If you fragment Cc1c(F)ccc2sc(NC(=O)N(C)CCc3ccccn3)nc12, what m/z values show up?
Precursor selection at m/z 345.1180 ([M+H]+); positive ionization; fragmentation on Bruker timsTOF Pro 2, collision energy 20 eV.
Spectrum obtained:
94.0653;16 (C6H8N+)
106.0652;3 (C7H8N+)
137.1079;100 (C8H13N2+)
163.0871;11 (C9H11N2O+)
209.0186;47 (C9H6FN2OS+)
211.0159;3
345.1172;4 (C17H18FN4OS+)
Ion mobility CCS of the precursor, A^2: 180.0
